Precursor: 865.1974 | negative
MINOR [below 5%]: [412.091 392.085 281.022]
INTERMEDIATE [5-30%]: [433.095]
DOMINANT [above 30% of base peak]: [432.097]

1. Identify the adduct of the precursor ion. [2M-H]-
2. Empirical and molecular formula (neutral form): C16H18F3N5O4S
3. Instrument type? Bruker timsTOF Pro 2
4. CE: stepped 20/40/60 eV
5. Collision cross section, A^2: 262.1
